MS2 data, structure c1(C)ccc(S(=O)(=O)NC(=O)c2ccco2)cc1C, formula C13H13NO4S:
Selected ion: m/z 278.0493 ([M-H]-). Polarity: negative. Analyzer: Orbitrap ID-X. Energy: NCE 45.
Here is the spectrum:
W (0-5%)	146.0606
M (5-30%)	41.0029, 49.0079 [C4H-], 92.9977 [C5HO2-], 105.0705 [C8H9-], 110.0243 [C5H4NO2-], 120.0814, 185.0272, 210.0224 [C9H8NO3S-]
S (30-100%)	41.9981 [CNO-], 63.9620 [O2S-], 67.0184 [C4H3O-], 121.0654, 169.0323 [C8H9O2S-], 184.0432 [C8H10NO2S-], 278.0488 [C13H12NO4S-]
